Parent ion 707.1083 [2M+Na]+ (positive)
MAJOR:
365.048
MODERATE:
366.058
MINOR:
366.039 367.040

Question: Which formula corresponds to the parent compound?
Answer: C16H11FN4O2S
Question: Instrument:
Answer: Bruker timsTOF Pro 2
Question: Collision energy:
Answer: 40 eV
Question: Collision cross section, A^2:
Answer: 257.4
